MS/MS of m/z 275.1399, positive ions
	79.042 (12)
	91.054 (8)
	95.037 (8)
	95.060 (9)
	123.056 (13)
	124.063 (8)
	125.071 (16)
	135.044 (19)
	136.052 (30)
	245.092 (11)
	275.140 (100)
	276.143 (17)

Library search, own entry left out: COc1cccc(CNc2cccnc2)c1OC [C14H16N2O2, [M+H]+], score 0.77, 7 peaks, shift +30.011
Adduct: [M+H]+
Formulas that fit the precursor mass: C15H18N2O3 (+3.2 ppm), C9H20F2N2O5 (-5.1 ppm), C10H19ClN6O (+6.3 ppm), C12H22N2O3S (-9.1 ppm), C15H21ClF2 (+9.6 ppm); 19 CHNOPSFCl formulas within 10 ppm
Elemental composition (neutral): C15H18N2O3
Identify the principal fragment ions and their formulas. 245.092 C13H13N2O3+; 136.052 C8H8O2+; 135.044 C8H7O2+; 125.071 C6H9N2O+; 123.056 C6H7N2O+; 95.060 C5H7N2+; 91.054 C7H7+; 79.042 C5H5N+
Structural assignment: c1(NCc2cccc(OC)c2OC)cnccc1OC
Any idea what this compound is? N-[(2,3-dimethoxyphenyl)methyl]-4-methoxypyridin-3-amine
Which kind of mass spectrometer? Bruker timsTOF Pro 2
Collision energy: stepped 20/40/60 eV
Collision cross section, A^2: 164.8
